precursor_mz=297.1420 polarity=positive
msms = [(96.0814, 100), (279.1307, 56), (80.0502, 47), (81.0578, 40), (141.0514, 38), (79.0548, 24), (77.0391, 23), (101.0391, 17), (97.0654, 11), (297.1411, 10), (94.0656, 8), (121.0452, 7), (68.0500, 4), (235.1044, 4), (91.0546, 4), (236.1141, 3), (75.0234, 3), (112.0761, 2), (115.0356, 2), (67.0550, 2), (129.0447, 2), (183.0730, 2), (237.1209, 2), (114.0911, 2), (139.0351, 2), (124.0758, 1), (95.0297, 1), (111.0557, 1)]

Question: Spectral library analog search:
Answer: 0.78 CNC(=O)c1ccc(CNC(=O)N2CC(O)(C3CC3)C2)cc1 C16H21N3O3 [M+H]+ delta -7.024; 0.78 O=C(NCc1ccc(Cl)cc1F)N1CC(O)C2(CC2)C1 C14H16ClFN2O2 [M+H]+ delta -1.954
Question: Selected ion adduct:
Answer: [M+H]+
Question: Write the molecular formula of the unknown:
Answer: C15H18F2N2O2
Question: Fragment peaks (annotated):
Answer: 279.1307 C15H17F2N2O+, 141.0514 C8H7F2+, 101.0391 C8H5+, 97.0654 C6H9O+, 96.0814 C6H10N+, 94.0656 C6H8N+, 81.0578 C5H7N+, 77.0391 C6H5+
Question: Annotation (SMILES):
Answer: C(CNC(=O)N1CC(O)(C2CC2)C1)c1cccc(F)c1F
Question: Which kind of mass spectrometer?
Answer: Bruker timsTOF Pro 2
Question: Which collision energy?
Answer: stepped 20/40/60 eV
Question: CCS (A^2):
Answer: 165.2
